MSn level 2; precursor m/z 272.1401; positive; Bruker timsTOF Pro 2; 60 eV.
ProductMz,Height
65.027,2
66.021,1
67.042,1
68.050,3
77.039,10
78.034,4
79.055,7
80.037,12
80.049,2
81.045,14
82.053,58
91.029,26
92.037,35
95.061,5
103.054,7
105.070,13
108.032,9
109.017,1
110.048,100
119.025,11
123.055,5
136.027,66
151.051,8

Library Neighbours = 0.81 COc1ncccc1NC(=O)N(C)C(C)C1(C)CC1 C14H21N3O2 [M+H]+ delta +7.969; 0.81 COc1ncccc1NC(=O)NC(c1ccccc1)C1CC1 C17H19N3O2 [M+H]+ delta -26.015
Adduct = [M+H]+
Candidate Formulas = C12H18FN3O3 (-1.5 ppm), C15H17N3O2 (+2.8 ppm), C13H22NO3P (-3.3 ppm), C10H17F4N3O (+7.6 ppm); 18 CHNOPSFCl formulas within 10 ppm
Formula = C15H17N3O2
Precursor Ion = C15H18N3O2+
Smiles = COc1ncccc1NC(=O)NC(C)c1ccccc1
